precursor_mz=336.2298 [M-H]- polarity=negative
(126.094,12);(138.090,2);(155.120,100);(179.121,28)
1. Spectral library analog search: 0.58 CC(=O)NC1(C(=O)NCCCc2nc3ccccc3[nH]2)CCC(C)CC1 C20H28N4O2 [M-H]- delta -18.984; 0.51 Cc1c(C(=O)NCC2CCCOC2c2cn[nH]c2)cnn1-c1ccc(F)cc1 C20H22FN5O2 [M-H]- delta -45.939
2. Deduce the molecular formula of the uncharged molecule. C18H31N3O3
3. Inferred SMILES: CC(=O)NC1(C(=O)NCCC(=O)NC2CCCC2)CCC(C)CC1
4. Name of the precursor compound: N-cyclopentyl-3-[(1-acetamido-4-methylcyclohexyl)formamido]propanamide
5. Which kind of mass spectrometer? Bruker timsTOF Pro 2
6. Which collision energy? 60 eV
7. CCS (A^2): 185.3
